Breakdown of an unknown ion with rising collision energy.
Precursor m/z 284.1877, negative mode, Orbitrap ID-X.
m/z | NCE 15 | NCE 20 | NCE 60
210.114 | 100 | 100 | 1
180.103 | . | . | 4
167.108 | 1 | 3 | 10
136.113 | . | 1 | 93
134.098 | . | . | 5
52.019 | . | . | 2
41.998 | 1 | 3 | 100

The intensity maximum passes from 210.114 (C11H16NO3-) at low energy to 41.998 (CNO-) at high energy.
adduct	[M-H]-
formula	C15H27NO4
smiles	CC(C)(C)OC(=O)NC(CCC1CCCCC1)C(=O)O
